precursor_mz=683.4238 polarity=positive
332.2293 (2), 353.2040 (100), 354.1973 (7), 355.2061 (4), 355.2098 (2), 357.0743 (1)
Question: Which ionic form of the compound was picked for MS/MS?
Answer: [2M+Na]+
Question: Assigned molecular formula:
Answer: C17H26N6O
Question: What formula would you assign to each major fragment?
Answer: 353.2040 C17H26N6NaO+
Question: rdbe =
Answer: 8
Question: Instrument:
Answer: Bruker timsTOF Pro 2
Question: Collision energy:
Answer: 20 eV
Question: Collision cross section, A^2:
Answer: 258.1
